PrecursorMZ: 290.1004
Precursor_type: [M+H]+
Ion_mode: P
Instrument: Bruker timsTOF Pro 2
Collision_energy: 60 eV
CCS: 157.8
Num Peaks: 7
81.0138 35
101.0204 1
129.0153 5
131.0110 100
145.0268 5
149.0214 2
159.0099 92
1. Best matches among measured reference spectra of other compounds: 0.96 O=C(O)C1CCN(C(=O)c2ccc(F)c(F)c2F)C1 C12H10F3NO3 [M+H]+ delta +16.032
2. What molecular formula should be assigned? C13H14F3NO3
3. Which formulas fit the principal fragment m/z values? 131.0110 C6H2F3+
4. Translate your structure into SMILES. COC1CC(CO)N(C(=O)c2ccc(F)c(F)c2F)C1
